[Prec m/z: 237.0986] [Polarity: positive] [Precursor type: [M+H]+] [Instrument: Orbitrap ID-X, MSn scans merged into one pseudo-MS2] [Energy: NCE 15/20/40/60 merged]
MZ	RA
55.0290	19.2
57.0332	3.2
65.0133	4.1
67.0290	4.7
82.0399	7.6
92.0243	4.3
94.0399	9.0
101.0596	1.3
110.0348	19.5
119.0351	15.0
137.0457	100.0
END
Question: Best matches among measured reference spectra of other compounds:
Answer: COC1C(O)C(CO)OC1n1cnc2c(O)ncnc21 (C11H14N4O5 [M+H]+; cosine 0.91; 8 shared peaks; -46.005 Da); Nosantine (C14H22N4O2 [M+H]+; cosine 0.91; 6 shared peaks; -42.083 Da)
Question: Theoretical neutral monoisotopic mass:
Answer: 236.0909
Question: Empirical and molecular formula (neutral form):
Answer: C10H12N4O3
Question: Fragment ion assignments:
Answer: 137.0457 C5H5N4O+; 119.0351 C5H3N4+; 57.0332 C3H5O+
Question: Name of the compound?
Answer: didanosine
Question: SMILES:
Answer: O=c1nc[nH]c2c1ncn2C1CCC(CO)O1
